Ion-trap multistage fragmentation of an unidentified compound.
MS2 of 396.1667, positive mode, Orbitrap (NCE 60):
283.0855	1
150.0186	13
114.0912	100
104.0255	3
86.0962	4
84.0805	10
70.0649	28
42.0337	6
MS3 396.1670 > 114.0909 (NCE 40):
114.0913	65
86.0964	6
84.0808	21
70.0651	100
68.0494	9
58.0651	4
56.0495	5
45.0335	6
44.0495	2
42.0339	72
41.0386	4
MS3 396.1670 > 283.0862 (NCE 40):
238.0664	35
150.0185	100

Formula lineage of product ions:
C20H22N5O4+ -(C14H10N4O3)-> C6H12NO+
Determine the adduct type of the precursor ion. [M+H]+. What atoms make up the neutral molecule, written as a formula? C20H21N5O4. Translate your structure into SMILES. O=C(Nc1nc2ccccc2n1CCN1CCOCC1)c1cccc([N+](=O)[O-])c1. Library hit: IRAK-1-4 Inhibitor I.
